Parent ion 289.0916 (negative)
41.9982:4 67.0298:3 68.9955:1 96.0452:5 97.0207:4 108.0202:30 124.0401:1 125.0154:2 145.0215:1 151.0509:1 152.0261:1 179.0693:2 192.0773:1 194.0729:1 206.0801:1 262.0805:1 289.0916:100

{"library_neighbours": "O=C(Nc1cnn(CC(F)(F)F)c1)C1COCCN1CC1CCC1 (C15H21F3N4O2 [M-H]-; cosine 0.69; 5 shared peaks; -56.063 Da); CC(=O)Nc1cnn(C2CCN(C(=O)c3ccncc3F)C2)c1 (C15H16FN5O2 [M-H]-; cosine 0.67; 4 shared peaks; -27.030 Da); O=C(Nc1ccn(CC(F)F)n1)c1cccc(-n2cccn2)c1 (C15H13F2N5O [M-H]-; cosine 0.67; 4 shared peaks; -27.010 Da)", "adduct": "[M-H]-", "neutral_mass": "290.0991", "formula": "C11H13F3N4O2", "precursor_ion": "C11H12F3N4O2-", "fragments": "108.0202 C4H2N3O-, 96.0452 C5H6NO-, 41.9982 CNO-", "diagnostic_ions": "41.9982 = cyanate", "smiles": "O=C1CCCC(C(=O)Nc2cnn(CC(F)(F)F)c2)N1", "instrument": "Orbitrap ID-X", "collision_energy": "NCE 20/45/60 merged"}
